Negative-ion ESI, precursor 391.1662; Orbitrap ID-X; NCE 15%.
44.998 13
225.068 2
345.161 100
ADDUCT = [M+HCOO]-
FORMULA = C22H22N2O2
RDBE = 13
NAME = N-[1-(4-ethoxyphenyl)-2-phenylethyl]isonicotinamide
SMILES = CCOc1ccc(C(Cc2ccccc2)NC(=O)c2ccncc2)cc1
